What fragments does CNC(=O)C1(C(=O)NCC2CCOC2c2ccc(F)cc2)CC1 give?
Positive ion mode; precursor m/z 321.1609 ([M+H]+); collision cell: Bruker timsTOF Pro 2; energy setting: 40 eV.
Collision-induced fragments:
{"peak_list": [[126.0557, 999], [146.0536, 119], [204.0120, 118], [69.0334, 105], [161.0764, 58], [155.0822, 52]]}
CCS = 177.1
